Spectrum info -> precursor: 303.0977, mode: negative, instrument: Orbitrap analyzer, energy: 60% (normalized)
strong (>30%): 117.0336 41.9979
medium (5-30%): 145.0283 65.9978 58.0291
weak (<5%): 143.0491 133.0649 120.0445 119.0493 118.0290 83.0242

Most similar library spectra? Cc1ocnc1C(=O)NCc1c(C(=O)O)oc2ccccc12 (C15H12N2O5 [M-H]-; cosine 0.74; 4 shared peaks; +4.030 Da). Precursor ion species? [M-H]-. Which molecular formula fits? C15H16N2O5. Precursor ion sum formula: C15H15N2O5-. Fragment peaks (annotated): 145.0283 C9H5O2-, 117.0336 C8H5O-, 65.9978 C3NO-, 58.0291 C2H4NO-, 41.9979 CNO-. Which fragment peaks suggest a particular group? 41.9979 = cyanate. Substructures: ester, amide, imide, methoxy, urea, benzene ring. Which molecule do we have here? (Chimeric precursor selection). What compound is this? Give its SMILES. COC(=O)C1C2c3ccccc3OC1(C)NC(=O)N2C(C)=O.
